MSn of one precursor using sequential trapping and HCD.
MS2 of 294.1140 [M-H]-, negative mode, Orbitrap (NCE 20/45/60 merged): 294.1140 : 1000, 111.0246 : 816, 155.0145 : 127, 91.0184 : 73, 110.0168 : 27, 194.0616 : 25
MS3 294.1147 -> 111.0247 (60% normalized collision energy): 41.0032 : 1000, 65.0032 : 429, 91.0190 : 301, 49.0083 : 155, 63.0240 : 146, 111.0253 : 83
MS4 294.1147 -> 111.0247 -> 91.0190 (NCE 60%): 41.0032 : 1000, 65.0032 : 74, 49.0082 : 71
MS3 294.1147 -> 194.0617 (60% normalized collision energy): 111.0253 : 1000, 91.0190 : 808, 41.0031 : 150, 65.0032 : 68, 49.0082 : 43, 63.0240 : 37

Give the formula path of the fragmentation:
C15H17FNO4- -(C9H13NO3)-> C6H4FO- -(FH)-> C6H3O-
C15H17FNO4- -(C2H9FO3)-> C13H8NO-
Question: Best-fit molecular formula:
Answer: C15H18FNO4
Question: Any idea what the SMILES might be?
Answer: CC1CN(C(=O)c2c(O)cccc2F)CC2(CCOC2)O1
